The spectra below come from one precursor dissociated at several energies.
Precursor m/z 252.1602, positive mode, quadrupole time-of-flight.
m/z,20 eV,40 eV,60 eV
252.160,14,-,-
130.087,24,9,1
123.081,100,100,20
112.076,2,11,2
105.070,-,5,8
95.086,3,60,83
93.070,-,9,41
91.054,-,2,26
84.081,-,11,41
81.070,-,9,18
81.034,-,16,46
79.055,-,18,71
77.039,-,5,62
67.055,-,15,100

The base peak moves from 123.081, C8H11O+, at the lowest energy to 67.055, C5H7+, at the highest.
{"adduct": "[M+H]+", "fragments": "130.087 C6H12NO2+; 123.081 C8H11O+; 112.076 C6H10NO+; 95.086 C7H11+; 93.070 C7H9+; 91.054 C7H7+; 84.081 C5H10N+; 81.070 C6H9+", "formula": "C14H21NO3", "smiles": "O=C(O)C1CCCN(C(=O)C=C2CCCCC2)C1"}
